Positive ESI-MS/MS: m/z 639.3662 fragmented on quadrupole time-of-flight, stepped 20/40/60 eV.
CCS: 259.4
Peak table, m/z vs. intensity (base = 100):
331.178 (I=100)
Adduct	[2M+Na]+
Formula	C20H24N2O
Precursor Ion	C40H48N4NaO2+
